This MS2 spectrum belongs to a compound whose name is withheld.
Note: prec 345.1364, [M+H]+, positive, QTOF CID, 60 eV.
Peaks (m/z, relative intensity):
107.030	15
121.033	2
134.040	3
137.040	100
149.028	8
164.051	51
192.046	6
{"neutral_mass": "344.1285", "precursor_ion": "C17H18FN4O3+", "fragments": "192.046 C10H7FNO2+; 164.051 C9H7FNO+; 134.040 C8H5FN+", "formula": "C17H17FN4O3", "rdbe": "11", "groups": "amide, alcohol, methoxy, benzene ring, indole, pyrazole, aryl fluoride", "smiles": "COc1ccc(F)c2[nH]c(C(=O)NC3CC(O)C3n3cccn3)cc12"}
